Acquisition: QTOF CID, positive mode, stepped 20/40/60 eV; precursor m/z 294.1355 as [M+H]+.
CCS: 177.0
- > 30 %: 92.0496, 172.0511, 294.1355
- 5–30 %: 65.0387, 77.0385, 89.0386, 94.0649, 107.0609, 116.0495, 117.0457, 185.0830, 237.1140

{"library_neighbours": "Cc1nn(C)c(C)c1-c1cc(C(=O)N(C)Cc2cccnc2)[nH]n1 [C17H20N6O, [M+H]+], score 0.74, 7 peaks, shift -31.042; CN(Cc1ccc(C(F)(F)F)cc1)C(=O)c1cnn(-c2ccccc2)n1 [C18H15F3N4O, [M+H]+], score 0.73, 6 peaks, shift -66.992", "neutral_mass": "293.1277", "formula": "C16H15N5O", "smiles": "CN(Cc1cccnc1)C(=O)c1cnn(-c2ccccc2)n1"}
